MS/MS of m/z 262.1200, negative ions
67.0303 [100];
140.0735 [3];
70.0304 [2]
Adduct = [M-H]-
Neutral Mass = 263.1270
Formula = C13H17N3O3
Fragments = 67.0303 C3H3N2-
Smiles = O=C(CCn1cccn1)NC1CC2CC2(C(=O)O)C1
Instrument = Bruker timsTOF Pro 2
Collision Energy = 60 eV
Ccs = 159.2
